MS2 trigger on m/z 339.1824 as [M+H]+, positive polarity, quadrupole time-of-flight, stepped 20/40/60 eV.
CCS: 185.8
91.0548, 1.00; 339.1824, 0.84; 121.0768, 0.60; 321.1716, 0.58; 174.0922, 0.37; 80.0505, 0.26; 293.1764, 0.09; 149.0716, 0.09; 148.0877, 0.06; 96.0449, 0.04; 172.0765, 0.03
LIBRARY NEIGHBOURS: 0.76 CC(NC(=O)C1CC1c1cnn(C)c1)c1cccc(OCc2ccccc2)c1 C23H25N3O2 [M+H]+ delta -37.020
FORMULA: C19H22N4O2
NEUTRAL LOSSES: H2O (water) to 321.1716
DIAGNOSTIC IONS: 91.0548 = benzyl/tropylium
GROUPS: amide, lactam, benzene ring
SMILES: Cc1nc(C)c(C(=O)NC2CCN(Cc3ccccc3)C2=O)nc1C
